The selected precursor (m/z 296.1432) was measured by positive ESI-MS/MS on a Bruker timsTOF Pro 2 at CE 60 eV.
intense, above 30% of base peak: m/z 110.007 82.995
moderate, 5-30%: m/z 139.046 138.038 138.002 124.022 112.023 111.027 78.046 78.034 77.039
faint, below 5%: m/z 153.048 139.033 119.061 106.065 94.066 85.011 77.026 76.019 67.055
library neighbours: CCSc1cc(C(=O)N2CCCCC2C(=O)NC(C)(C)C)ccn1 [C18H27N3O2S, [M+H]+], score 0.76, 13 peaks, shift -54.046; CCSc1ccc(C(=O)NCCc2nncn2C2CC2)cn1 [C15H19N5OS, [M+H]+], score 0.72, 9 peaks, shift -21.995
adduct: [M+H]+
neutral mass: 295.1354
formula: C14H21N3O2S
smiles: CCSc1cc(C(=O)N(C)CC(=O)NCCC)ccn1
name: 2-{1-[2-(ethylsulfanyl)pyridin-4-yl]-N-methylformamido}-N-propylacetamide
